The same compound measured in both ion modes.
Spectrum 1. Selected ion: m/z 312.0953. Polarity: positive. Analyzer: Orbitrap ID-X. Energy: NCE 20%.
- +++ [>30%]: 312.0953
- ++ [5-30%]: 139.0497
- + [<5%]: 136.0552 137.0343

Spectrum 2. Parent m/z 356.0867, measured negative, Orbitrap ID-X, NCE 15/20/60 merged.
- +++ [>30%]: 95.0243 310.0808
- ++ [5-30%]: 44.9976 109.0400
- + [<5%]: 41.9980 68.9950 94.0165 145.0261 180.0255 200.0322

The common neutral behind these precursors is 311.0880 from 312.0953 as [M+H]+; 311.0885 from 356.0867 as [M+HCOO]-.
FORMULA	C14H12F3N3O2
FRAGMENTS	from the [M+H]+ precursor, 139.0497 C6H7N2O2+; 136.0552 C8H7FN+
NAME	2-METHOXY-N-{[2-(TRIFLUOROMETHYL)PHENYL]METHYL}PYRIMIDINE-5-CARBOXAMIDE
SMILES	COc1ncc(C(=O)NCc2ccccc2C(F)(F)F)cn1
